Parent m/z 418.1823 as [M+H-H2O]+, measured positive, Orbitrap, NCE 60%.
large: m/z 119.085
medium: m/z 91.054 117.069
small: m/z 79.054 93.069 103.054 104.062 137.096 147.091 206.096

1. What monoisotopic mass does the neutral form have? 435.1868
2. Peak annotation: 206.096 C15H12N+; 119.085 C9H11+; 117.069 C9H9+; 104.062 C8H8+; 103.054 C8H7+; 91.054 C7H7+
3. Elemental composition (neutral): C26H29NO3S
4. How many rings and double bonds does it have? 13
5. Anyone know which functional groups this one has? alcohol, sulfonamide, benzene ring, pyrrolidine
6. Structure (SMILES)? Cc1cc(C)c(S(=O)(=O)N2CCCC2C(O)(c2ccccc2)c2ccccc2)c(C)c1
